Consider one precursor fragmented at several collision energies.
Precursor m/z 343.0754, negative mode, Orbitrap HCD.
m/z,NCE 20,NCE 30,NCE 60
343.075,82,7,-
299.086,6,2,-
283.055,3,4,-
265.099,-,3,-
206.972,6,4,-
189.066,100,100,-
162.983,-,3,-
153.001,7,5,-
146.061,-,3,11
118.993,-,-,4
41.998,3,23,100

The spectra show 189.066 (C10H9N2O2-) as the strongest signal at low energy, with 41.998 (CNO-) taking its place at high energy.
1. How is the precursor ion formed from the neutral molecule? [M-H]-
2. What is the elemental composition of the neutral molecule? C17H16N2O4S
3. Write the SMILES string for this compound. O=C(O)CC(NC(=O)c1ccc2c(c1)CCC(=O)N2)c1cccs1
